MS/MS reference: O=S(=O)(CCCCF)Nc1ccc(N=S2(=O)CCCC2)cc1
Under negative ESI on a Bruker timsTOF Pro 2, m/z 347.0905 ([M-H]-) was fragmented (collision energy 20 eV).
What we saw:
{119.017, 13} {139.023, 100} {159.093, 4} {243.061, 6} {244.068, 34} {291.027, 8} {295.091, 4} {297.108, 66} {329.080, 3} {347.089, 49}
Ion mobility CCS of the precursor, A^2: 196.6
